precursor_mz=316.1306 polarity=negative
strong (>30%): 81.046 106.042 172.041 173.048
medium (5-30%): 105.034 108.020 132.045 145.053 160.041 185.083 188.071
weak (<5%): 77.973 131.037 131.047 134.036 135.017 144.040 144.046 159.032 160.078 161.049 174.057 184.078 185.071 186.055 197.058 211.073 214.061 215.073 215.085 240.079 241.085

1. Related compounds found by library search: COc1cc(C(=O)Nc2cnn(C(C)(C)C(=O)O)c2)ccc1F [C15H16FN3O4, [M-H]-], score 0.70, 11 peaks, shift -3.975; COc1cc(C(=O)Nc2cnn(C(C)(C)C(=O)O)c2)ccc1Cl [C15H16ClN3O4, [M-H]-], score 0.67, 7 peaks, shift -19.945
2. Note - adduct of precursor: [M-H]-
3. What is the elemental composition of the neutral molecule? C16H19N3O4
4. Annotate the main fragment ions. 145.053 C9H7NO-; 132.045 C8H6NO-; 108.020 C4H2N3O-; 106.042 C5H4N3-; 105.034 C7H5O-
5. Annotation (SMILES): COc1cc(C(=O)Nc2cnn(C(C)(C)C(=O)O)c2)ccc1C
6. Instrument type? Bruker timsTOF Pro 2
7. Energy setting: 60 eV
8. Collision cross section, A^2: 175.3
